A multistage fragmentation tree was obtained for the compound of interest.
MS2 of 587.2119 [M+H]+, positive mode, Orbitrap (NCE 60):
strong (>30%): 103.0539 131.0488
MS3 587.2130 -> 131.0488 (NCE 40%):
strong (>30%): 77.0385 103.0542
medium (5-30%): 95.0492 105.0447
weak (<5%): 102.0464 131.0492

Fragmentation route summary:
C30H35O12+ -(C21H28O11)-> C9H7O+
Give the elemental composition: C30H34O12
Superclass/class: Cinnamic acid esters
What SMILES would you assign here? CC1OC(OCC2OC(OC(=O)C=Cc3ccccc3)C(O)C(O)C2O)C(OC(=O)C=Cc2ccccc2)C(O)C1O
